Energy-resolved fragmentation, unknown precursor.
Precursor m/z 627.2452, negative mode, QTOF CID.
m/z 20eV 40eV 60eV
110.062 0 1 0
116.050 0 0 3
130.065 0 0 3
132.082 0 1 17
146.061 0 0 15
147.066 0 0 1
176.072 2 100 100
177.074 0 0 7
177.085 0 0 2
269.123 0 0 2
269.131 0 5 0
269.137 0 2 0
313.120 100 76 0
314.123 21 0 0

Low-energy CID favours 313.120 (C17H17N2O4-), whereas high-energy CID favours 176.072 (C10H10NO2-).
1. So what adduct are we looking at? [2M-H]-
2. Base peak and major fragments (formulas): 313.120 C17H17N2O4-; 176.072 C10H10NO2-; 146.061 C9H8NO-; 132.082 C9H10N-
3. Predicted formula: C17H18N2O4
4. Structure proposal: n1oc(C)c(CC(=O)N2CC(CC(=O)O)c3ccccc32)c1C
